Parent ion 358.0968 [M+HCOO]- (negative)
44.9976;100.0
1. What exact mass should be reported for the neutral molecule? 313.0984
2. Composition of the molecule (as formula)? C14H19NO5S
3. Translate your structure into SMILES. Cc1cc(OC2CCN(S(=O)(=O)C3CC3)CC2)cc(=O)o1
4. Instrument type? Orbitrap ID-X
5. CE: 60% (normalized)
